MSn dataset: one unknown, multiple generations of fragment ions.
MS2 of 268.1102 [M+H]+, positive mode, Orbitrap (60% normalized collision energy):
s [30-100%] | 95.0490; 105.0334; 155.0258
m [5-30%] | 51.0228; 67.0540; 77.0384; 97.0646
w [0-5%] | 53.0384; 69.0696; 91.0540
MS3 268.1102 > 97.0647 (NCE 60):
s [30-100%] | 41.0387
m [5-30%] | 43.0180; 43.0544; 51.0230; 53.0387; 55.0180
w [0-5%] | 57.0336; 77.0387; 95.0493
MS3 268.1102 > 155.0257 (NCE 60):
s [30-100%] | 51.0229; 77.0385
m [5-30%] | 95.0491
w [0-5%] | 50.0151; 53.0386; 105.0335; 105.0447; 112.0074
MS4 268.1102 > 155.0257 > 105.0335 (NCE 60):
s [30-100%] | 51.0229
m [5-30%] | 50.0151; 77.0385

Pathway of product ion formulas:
C14H19ClNO2+ -(C8H10ClNO)-> C6H9O+
C14H19ClNO2+ -(C6H11NO)-> C8H8ClO+ -(CH3Cl)-> C7H5O+
FORMULA: C14H18ClNO2
SMILES: C1(C(=O)NCc2ccc(OC)c(Cl)c2)CC1(C)C
